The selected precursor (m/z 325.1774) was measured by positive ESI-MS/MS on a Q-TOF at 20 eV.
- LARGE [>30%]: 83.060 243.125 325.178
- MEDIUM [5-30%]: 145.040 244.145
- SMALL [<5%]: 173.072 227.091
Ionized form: [M+H]+
Suggest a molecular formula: C17H20N6O
Groups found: amide, tertiary amine, benzene ring, piperazine, imidazole, pyrazole
Deduced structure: CN1CCN(C(=O)c2ccc3[nH]ncc3c2)CC1c1nccn1C
